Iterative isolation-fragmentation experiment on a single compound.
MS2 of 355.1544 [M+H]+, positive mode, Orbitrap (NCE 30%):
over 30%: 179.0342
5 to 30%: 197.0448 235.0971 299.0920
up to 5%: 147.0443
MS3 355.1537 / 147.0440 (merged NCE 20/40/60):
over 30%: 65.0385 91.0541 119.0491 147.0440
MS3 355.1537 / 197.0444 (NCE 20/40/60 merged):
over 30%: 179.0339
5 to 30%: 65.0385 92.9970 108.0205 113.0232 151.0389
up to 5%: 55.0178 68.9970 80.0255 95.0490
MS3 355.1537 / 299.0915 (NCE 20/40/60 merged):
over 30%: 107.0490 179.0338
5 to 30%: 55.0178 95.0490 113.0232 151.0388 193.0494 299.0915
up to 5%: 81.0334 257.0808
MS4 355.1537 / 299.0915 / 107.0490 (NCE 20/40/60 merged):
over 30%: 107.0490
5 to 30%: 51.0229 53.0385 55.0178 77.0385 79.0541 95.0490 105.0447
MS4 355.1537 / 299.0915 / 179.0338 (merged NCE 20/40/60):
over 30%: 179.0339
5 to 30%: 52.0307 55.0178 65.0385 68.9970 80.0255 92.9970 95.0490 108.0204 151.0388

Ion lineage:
C21H23O5+, minus C12H16O3 gives C9H7O2+
C21H23O5+, minus C4H8 gives C17H15O5+, minus C10H8O4 gives C7H7O+
C21H23O5+, minus C4H8 gives C17H15O5+, minus C8H8O gives C9H7O4+
- Which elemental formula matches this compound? C21H22O5
- How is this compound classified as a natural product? Shikimates and Phenylpropanoids / Flavonoids
- In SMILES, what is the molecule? COc1cc(O)c(CC=C(C)C)c2c1C(=O)CC(c1ccc(O)cc1)O2
- Record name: Isoxanthohumol(Sophora)
- Reported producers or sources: Humulus lupulus, Sophora flavescens, Megaselia flavescens
